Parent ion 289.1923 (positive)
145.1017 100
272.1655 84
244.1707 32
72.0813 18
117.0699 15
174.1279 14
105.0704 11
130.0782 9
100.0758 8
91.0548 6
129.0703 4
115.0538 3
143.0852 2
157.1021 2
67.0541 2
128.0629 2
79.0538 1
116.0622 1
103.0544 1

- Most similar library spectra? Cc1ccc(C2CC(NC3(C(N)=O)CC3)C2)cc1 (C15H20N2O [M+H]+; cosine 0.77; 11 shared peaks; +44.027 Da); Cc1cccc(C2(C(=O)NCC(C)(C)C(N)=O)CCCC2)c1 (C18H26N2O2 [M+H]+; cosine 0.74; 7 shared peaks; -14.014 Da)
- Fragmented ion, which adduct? [M+H]+
- Enter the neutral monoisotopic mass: 288.1838
- Write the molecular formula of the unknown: C17H24N2O2
- Formula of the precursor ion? C17H25N2O2+
- Major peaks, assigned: 272.1655 C17H22NO2+; 244.1707 C16H22NO+; 145.1017 C11H13+; 117.0699 C9H9+; 72.0813 C4H10N+
- Output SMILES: c12ccc(CC(=O)NCC(C)(C)C(N)=O)cc1CCCC2
- Identify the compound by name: 2,2-dimethyl-3-[2-(5,6,7,8-tetrahydronaphthalen-2-yl)acetamido]propanamide
- Which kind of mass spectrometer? Bruker timsTOF Pro 2
- Energy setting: stepped 20/40/60 eV
- Collision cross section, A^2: 174.6
